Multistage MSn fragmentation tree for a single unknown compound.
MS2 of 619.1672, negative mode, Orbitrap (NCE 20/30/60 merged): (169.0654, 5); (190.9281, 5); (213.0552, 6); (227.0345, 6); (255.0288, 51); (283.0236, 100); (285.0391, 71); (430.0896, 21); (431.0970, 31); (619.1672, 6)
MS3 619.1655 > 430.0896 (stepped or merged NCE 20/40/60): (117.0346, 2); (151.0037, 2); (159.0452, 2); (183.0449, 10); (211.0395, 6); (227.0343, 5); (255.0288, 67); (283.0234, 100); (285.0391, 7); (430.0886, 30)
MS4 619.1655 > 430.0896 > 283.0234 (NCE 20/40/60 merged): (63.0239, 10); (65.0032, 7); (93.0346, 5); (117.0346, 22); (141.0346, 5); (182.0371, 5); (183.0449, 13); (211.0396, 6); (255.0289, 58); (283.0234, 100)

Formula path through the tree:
C29H31O15- -(C8H13O5)-> C21H18O10- -(C6H11O4)-> C15H7O6-
Adduct	[M-H]-
Formula	C29H32O15
Class	Flavonoid glycosides
Np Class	Shikimates and Phenylpropanoids > Flavonoids > Flavonols
Smiles	C1(O)C(O)C(Oc2c(-c3ccc(O)cc3)oc3cc(OC4OC(C)C(O)C(O)C4O)cc(O)c3c2=O)OC(C)C1OC(C)=O
Reported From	Epimedium sutchuenense, Dryopteris crassirhizoma
